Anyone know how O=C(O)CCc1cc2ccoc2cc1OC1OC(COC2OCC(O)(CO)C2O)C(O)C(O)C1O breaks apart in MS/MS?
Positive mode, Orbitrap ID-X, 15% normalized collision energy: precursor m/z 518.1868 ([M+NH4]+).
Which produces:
(97.029, 23) "C5H5O2+",(115.039, 198) "C5H7O3+",(133.050, 202) "C5H9O4+",(189.055, 94) "C11H9O3+",(207.065, 999) "C11H11O4+",(213.055, 26) "C13H9O3+",(231.065, 320) "C13H11O4+",(249.076, 72) "C13H13O5+",(259.081, 71) "C11H15O7+",(273.076, 182) "C15H13O5+",(285.076, 123) "C16H13O5+",(295.103, 65) "C11H19O9+",(303.087, 103) "C16H15O6+",(339.107, 69) "C16H19O8+",(369.118, 23) "C17H21O9+"
